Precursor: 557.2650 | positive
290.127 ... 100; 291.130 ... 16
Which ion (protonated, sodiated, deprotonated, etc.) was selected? [2M+Na]+. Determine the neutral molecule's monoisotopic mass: 267.1372. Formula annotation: C16H17N3O. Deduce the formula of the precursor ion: C32H34N6NaO2+. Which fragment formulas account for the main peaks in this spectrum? 290.127 C16H17N3NaO+. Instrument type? Bruker timsTOF Pro 2. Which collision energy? 40 eV. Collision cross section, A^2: 226.8.
